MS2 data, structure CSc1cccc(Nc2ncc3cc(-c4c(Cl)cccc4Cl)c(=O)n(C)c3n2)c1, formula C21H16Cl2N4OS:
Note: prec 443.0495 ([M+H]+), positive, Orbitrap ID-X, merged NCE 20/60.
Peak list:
abundant (over 30%): [361.0853 [C20H14ClN4O+]; 443.0500 [C21H17Cl2N4OS+]]
less abundant (5 to 30%): [345.0537 [C19H10ClN4O+]; 393.0580 [C20H14ClN4OS+]; 395.0473 [C20H13Cl2N4O+]]
low abundance (up to 5%): [234.0327; 243.0316; 255.0709; 258.0428; 365.0619 [C19H14ClN4S+]; 428.0265 [C20H14Cl2N4OS+]]
